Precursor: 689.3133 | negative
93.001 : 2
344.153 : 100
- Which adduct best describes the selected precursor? [2M-H]-
- Which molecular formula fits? C16H27NO5S
- Propose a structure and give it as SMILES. CCS(=O)(=O)C1CCN(C(=O)CC2(CC(=O)O)CCCC2)CC1
- Instrument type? Bruker timsTOF Pro 2
- CE: 40 eV
- Collision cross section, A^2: 250.6
